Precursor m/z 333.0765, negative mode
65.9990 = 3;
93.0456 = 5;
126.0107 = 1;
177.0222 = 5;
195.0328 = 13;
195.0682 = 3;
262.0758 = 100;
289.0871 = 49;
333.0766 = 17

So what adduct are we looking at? [M-H]-. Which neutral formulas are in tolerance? C15H15ClN4O3 (+1.5 ppm), C8H17F2N4O6P (-4.8 ppm), C18H19FOS2 (-7.1 ppm); 98 CHNOPSFCl formulas within 10 ppm. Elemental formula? C15H15ClN4O3. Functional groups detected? carboxylic acid, amide, aniline nitrogen, benzene ring, piperazine, pyrazole, aryl chloride. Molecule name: 3-[4-(3-chlorophenyl)piperazine-1-carbonyl]-1H-pyrazole-5-carboxylic acid. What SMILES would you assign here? O=C(O)c1cc(C(=O)N2CCN(c3cccc(Cl)c3)CC2)n[nH]1. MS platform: Bruker timsTOF Pro 2. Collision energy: 20/40/60 eV combined. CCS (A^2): 182.2.
